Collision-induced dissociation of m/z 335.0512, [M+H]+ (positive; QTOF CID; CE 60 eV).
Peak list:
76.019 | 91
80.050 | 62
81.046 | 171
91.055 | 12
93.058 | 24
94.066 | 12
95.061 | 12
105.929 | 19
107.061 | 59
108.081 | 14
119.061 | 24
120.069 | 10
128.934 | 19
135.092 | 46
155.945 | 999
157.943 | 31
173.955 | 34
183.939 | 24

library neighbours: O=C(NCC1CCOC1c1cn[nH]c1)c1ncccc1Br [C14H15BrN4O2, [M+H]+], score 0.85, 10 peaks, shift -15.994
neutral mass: 334.0429
formula: C14H15BrN4O
groups: amide; pyridine; piperidine; pyrazole; aryl bromide
smiles: O=C(c1ncccc1Br)N1CCCCC1c1cc[nH]n1
